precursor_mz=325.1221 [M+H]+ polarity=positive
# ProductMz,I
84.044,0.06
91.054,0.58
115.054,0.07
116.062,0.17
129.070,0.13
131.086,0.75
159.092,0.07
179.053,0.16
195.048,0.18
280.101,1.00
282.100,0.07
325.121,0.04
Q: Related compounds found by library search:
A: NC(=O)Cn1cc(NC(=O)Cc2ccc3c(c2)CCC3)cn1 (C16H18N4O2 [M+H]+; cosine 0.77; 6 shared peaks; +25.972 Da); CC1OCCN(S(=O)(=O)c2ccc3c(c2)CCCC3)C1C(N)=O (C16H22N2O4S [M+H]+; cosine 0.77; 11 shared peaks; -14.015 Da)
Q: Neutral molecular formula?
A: C15H20N2O4S
Q: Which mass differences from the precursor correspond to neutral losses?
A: CH3NO (formamide (or NH3 + CO)) to 280.101
Q: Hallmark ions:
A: 91.054 = benzyl/tropylium
Q: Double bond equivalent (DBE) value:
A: 7
Q: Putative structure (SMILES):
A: NC(=O)C1COCCN1S(=O)(=O)c1ccc2c(c1)CCCC2
Q: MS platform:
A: Bruker timsTOF Pro 2
Q: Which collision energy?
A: 20/40/60 eV combined
Q: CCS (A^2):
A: 174.8
